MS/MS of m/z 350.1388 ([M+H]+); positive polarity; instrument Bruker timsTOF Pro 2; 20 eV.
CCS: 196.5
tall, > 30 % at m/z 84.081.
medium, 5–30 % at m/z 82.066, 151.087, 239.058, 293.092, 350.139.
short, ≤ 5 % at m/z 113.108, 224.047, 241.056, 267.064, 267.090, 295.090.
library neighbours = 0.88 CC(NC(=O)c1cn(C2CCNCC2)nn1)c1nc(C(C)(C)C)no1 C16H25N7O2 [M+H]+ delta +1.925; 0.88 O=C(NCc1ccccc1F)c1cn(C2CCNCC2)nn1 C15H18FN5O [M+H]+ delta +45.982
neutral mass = 349.1306
formula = C16H20ClN5O2
diagnostic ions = 84.081 = tetrahydropyridinium (piperidine type)
smiles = CCOc1c(Cl)cccc1NC(=O)c1cn(C2CCNCC2)nn1
